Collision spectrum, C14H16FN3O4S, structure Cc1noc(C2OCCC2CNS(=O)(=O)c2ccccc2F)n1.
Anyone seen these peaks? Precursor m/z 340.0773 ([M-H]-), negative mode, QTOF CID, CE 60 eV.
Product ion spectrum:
> 174.001; 180
> 153.996; 132 [C6H4NO2S-]
> 110.045; 137
> 110.043; 170
> 95.030; 411 [C6H4F-]
> 90.036; 171
> 77.966; 1000 [NO2S-]
> 75.025; 252
Ion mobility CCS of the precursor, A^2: 178.1
